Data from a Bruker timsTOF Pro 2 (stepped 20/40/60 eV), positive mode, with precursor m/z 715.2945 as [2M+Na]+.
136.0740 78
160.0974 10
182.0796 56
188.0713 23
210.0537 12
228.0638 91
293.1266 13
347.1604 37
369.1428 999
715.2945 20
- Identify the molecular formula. C18H22N2O5
- Fragmentation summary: 369.1428 C18H22N2NaO5+, 228.0638 C11H11NNaO3+, 182.0796 C7H13NNaO3+, 136.0740 C6H11NNaO+
- Propose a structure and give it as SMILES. c1ccc2c(c1)CCC(=O)N2CC(=O)N1CCCC1(COC)C(=O)O
